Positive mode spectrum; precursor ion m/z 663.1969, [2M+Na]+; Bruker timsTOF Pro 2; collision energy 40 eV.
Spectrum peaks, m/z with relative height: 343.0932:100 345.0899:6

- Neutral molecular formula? C15H17ClN4O2
- Top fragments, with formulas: 343.0932 C15H17ClN4NaO2+
